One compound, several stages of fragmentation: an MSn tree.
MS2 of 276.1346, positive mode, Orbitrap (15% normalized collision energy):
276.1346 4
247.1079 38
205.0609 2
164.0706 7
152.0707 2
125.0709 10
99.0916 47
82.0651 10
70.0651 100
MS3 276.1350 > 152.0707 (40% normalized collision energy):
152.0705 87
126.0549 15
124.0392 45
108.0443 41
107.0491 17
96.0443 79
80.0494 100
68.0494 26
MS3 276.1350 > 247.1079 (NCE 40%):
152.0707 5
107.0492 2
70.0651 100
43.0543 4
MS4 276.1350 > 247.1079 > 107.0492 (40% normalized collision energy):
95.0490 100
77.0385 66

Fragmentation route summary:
C14H18N3O3+ -(C6H8N2O)-> C8H10NO2+
C14H18N3O3+ -(CH3N)-> C13H15N2O3+ -(C6H8N2O2)-> C7H7O+
Adduct: [M+H]+
Formula: C14H17N3O3
Smiles: O=C(Nc1cccc2c1OCCO2)NC1C2CNCC21
